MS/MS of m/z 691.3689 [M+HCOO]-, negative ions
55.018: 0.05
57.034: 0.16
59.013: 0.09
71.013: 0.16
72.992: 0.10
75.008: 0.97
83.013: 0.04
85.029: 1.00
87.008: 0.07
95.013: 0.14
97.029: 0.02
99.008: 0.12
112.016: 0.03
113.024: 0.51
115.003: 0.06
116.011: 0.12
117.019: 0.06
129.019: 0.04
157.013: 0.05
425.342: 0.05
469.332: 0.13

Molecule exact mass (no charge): 646.3717. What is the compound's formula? C36H54O10. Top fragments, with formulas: 469.332 C30H45O4-, 113.024 C5H5O3-, 99.008 C4H3O3-, 95.013 C5H3O2-, 85.029 C4H5O2-, 75.008 C2H3O3-, 71.013 C3H3O2-, 57.034 C3H5O-. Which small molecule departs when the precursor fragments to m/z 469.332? C7H10O8. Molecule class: Lipids and lipid-like molecules / Prenol lipids. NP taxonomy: Terpenoids > Triterpenoids > Oleanane triterpenoids. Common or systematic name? Monoglucuronylglycyrrhetinic acid. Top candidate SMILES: CC1(C(=O)O)CCC2(C)CCC3(C)C(=CC(=O)C4C5(C)CCC(OC6OC(C(=O)O)C(O)C(O)C6O)C(C)(C)C5CCC43C)C2C1. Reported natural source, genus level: Glycyrrhiza. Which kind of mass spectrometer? Orbitrap ID-X. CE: 60% (normalized).
